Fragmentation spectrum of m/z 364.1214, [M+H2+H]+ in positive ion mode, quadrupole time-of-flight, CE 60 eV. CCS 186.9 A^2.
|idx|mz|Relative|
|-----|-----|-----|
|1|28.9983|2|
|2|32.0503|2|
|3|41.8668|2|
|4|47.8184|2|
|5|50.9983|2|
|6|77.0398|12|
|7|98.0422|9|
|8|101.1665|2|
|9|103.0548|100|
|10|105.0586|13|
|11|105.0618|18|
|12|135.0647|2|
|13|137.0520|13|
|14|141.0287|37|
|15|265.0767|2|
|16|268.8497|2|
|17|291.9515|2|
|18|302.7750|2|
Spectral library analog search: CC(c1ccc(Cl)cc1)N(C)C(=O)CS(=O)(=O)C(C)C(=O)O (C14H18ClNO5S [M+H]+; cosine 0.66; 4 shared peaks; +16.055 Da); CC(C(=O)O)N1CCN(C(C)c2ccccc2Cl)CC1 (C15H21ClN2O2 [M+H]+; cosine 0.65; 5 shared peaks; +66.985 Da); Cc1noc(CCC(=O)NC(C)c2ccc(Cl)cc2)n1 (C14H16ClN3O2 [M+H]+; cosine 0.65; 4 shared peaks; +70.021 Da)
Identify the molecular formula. C18H17ClFN3O2
double_bond_equivalents: 11
Please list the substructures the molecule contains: secondary amine; benzene ring; aryl fluoride; aryl chloride
Annotation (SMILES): CC(NCc1nc(COc2ccc(F)cc2)no1)c1ccccc1Cl
